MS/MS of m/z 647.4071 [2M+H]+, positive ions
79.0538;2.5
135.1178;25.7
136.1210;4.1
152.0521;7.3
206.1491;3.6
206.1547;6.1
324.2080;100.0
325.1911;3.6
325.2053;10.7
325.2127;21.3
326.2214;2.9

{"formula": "C20H25N3O", "fragments": "324.2080 C20H26N3O+; 206.1547 C13H20NO+; 135.1178 C10H15+", "smiles": "N#CCCN(C(=O)Cc1cccnc1)C12CC3CC(CC(C3)C1)C2", "instrument": "Bruker timsTOF Pro 2", "collision_energy": "60 eV", "ccs": "263.3"}
